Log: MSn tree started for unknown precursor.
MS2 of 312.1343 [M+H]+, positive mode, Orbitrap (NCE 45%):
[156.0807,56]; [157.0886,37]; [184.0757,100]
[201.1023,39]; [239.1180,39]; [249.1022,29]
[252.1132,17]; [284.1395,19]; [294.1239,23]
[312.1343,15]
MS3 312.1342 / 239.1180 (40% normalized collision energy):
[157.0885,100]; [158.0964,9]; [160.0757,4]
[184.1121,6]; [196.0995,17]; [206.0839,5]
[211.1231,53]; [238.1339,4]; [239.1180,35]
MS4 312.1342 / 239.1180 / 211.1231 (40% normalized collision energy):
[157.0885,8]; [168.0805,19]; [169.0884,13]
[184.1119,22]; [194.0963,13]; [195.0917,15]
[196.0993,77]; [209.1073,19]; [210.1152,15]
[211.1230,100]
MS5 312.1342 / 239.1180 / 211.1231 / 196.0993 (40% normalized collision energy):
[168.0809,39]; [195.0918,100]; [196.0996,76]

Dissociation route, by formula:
C17H18N3O3+, minus C2H3NO2 gives C15H15N2O+, minus CO gives C14H15N2+, minus CH3 gives C13H12N2+
1. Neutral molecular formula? C17H17N3O3
2. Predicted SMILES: Cc1ccc2nc(C)cc(C(=O)NC3CCC(=O)NC3=O)c2c1
